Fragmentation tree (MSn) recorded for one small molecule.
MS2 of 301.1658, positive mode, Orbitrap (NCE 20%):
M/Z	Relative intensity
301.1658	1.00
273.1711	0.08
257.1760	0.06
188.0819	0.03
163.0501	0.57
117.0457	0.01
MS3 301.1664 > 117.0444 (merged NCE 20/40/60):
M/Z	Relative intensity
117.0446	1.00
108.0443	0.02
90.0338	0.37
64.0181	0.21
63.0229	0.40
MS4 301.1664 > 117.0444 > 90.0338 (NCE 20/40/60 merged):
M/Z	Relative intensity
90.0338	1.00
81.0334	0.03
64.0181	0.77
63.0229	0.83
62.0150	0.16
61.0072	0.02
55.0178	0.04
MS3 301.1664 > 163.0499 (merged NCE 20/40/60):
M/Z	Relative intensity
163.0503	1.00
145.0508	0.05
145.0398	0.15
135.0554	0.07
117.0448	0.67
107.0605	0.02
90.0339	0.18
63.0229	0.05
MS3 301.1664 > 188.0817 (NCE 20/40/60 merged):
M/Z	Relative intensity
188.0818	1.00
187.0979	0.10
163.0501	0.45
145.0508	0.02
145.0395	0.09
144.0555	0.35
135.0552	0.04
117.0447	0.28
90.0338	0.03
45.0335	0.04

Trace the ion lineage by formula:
C16H21N4O2+ -(C9H16N2O2)-> C7H5N2+ -(CHN)-> C6H4N+
C16H21N4O2+ -(C6H11NO)-> C10H10N3O+
Adduct	[M+H]+
Formula	C16H20N4O2
Smiles	c1nccc2[nH]c(C(=O)N3CCNC(=O)C3CC(C)C)cc12
